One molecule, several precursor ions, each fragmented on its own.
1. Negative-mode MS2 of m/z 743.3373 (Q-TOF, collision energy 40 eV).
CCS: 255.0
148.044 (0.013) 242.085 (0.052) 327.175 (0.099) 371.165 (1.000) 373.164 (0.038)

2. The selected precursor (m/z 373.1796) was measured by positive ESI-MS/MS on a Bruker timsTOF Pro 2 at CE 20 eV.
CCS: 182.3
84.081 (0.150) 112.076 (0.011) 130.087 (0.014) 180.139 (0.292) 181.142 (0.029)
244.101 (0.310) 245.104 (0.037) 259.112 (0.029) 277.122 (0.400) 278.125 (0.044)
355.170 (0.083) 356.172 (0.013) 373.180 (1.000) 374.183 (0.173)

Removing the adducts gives 372.1723 from 743.3373 as [2M-H]-; 372.1723 from 373.1796 as [M+H]+.
Deduce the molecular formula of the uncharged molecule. C17H28N2O5S
Formula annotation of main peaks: from the [M+H]+ precursor, 355.170 C17H27N2O4S+, 277.122 C11H21N2O4S+, 244.101 C11H18NO3S+, 180.139 C11H18NO+, 84.081 C5H10N+
What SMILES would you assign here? O=C(O)C1CCCN(S(=O)(=O)C2CCCN(C(=O)C3CCCC3)C2)C1
